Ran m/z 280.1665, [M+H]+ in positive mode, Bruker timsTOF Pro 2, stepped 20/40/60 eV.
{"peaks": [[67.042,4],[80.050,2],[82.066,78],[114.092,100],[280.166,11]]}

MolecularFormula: C14H21N3O3. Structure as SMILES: COc1cccc(CNC(=O)C2CC(OC)CN2C)n1. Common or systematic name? (2S,4S)-4-methoxy-N-[(6-methoxypyridin-2-yl)methyl]-1-methylpyrrolidine-2-carboxamide.
